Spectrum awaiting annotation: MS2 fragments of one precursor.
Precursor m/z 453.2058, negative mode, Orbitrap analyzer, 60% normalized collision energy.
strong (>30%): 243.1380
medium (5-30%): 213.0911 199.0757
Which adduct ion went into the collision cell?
[M-H]-
Empirical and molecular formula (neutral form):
C30H30O4
Report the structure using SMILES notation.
Cc1c(OCc2cccc(-c3ccc(C(=O)O)cc3)c2)cc2c(c1C)C(=O)C(C1CCCC1)C2
Compound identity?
Biphenylindanone A
